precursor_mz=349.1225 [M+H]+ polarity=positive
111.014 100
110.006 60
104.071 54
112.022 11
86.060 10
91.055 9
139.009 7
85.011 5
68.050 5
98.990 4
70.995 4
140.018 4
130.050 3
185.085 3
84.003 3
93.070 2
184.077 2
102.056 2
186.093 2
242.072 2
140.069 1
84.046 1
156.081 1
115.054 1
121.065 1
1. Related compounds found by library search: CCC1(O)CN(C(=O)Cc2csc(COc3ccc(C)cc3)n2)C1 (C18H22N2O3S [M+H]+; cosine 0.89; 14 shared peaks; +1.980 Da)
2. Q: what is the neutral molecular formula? C17H20N2O4S
3. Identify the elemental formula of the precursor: C17H21N2O4S+
4. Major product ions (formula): 111.014 C5H5NS+; 110.006 C5H4NS+; 104.071 C4H10NO2+
5. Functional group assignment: amide, alcohol, benzene ring, pyrrolidine, thiazole
6. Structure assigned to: 1-(3,4-dihydroxypyrrolidin-1-yl)-2-{2-[(4-methylphenoxy)methyl]-1,3-thiazol-4-yl}ethan-1-one
7. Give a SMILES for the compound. Cc1ccc(OCc2nc(CC(=O)N3CC(O)C(O)C3)cs2)cc1
8. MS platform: Bruker timsTOF Pro 2
9. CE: 60 eV
10. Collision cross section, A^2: 189.4
